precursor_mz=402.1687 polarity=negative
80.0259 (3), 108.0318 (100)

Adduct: [M-H]-
Candidate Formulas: C21H21N7O2 (+0.8 ppm), C15H31F2N3O3S2 (-3.8 ppm), C13H25F4N7OS (-4.4 ppm), C14H30FN3O7S (-7.1 ppm); 100 CHNOPSFCl formulas within 10 ppm
Formula: C21H21N7O2
Fragments: 108.0318 C3H2N5-
Name: N-{4-[(1-phenylethyl)amino]phenyl}-3-[3-(4H-1,2,4-triazol-3-yl)-1,2,4-oxadiazol-5-yl]propanamide
Smiles: CC(Nc1ccc(NC(=O)CCc2nc(-c3nnc[nH]3)no2)cc1)c1ccccc1
Instrument: Bruker timsTOF Pro 2
Collision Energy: 40 eV
Ccs: 190.7
